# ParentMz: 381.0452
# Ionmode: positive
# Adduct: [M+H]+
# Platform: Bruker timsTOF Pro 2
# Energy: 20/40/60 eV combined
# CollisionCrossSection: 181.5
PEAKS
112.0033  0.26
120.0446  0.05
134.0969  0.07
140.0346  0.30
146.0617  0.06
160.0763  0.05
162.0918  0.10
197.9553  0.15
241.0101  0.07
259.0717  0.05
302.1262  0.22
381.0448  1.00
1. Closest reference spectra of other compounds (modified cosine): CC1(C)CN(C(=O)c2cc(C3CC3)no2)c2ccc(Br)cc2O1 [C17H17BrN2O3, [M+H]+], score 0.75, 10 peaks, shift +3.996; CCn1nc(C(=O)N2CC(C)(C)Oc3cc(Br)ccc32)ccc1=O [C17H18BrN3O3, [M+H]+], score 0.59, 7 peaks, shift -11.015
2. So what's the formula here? C16H17BrN2O4
3. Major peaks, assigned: 302.1262 C16H18N2O4+; 140.0346 C6H6NO3+; 112.0033 C4H2NO3+
4. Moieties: amide; benzene ring; aryl bromide
5. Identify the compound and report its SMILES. CCOc1cc(C(=O)N2CC(C)(C)Oc3cc(Br)ccc32)on1
